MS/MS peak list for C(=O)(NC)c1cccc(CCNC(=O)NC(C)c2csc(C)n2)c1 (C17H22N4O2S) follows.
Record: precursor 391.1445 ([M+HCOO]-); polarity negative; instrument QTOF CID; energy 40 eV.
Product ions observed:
abundant [over 30%]: m/z 141.0492 [C6H9N2S-] 160.0758 [C10H10NO-]
less abundant [5 to 30%]: m/z 103.0552 [C8H7-] 109.0413 146.0577 203.0830 [C11H11N2O2-]
Collision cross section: 192.8
